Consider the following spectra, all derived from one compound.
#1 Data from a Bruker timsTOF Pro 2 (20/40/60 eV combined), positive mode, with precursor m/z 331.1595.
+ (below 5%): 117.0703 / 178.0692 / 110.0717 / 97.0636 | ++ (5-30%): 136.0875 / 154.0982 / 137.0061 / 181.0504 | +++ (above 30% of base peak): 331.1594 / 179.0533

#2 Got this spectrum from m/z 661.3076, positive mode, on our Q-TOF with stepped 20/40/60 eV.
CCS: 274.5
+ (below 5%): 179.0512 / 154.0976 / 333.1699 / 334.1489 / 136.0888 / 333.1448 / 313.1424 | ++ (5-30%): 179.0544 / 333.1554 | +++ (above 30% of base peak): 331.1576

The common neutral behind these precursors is 330.1522 from 331.1595 as [M+H]+, 330.1502 from 661.3076 as [2M+H]+.
Elemental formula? C17H22N4OS. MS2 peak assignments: from the [M+H]+ precursor, 179.0533 C10H11OS+; 178.0692 C10H12NS+; 137.0061 C7H5OS+; 136.0875 C7H10N3+; 110.0717 C5H8N3+. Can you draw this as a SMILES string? Cc1nnc2n1CC(NC(=O)c1cc3c(s1)CCC(C)C3)CC2.
